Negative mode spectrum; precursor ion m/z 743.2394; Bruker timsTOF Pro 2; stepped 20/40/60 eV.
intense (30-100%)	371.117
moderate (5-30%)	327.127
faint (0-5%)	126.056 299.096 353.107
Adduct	[2M-H]-
Formula	C20H21ClN2O3
Fragments	371.117 C20H20ClN2O3-, 327.127 C19H20ClN2O-
Groups	carboxylic acid; amide; tertiary amine; benzene ring; pyrrolidine; aryl chloride
Smiles	O=C(CN1CCCC1C(=O)O)NC(c1ccccc1)c1cccc(Cl)c1
Name	1-({[(3-chlorophenyl)(phenyl)methyl]carbamoyl}methyl)pyrrolidine-2-carboxylic acid
